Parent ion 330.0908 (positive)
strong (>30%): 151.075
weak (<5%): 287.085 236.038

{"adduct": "[M+H]+", "neutral_mass": "329.0834", "formula": "C16H15N3O3S", "groups": "methoxy, thioether, benzene ring, pyridine", "smiles": "COc1cc(CSc2nc(=O)n3ccccc3n2)cc(OC)c1", "instrument": "Orbitrap ID-X", "collision_energy": "NCE 30%"}
